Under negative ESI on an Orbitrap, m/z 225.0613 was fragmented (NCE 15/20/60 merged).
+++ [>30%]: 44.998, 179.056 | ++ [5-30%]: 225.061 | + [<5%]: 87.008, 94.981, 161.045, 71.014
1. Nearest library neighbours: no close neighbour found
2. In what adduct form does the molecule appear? [M+HCOO]-
3. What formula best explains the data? C6H12O6
4. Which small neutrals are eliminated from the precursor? CH2O2 (formic acid from the adduct) to 179.056
5. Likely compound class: Organooxygen compounds / Alcohols and polyols
6. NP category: Carbohydrates / Polyols / Cyclitols
7. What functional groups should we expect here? alcohol
8. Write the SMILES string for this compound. OC1C(O)C(O)C(O)C(O)C1O
9. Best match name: inositol
